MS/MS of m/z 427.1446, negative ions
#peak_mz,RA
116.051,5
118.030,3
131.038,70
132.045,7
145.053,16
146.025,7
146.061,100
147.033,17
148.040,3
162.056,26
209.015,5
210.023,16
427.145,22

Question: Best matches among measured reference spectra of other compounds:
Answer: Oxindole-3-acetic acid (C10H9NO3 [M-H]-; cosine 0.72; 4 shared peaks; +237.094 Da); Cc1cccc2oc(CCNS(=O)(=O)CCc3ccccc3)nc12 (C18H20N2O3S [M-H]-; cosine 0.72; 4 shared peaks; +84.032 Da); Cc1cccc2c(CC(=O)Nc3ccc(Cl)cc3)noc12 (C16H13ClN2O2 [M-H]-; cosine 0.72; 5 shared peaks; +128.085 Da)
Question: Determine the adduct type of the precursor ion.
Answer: [M-H]-
Question: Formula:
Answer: C21H24N4O4S
Question: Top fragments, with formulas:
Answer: 210.023 C9H8NO3S-, 146.061 C9H8NO-, 145.053 C9H7NO-, 132.045 C8H6NO-, 131.038 C8H5NO-
Question: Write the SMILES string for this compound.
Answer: CN1C(=O)Cc2cc(S(=O)(=O)CCC(=O)N3CCN(c4ccccn4)CC3)ccc21
Question: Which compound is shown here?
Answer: 1-METHYL-5-{3-OXO-3-[4-(PYRIDIN-2-YL)PIPERAZIN-1-YL]PROPANESULFONYL}-2,3-DIHYDRO-1H-INDOL-2-ONE
Question: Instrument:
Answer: Orbitrap ID-X, MSn scans merged into one pseudo-MS2
Question: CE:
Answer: stepped or merged NCE 20/40/45/60
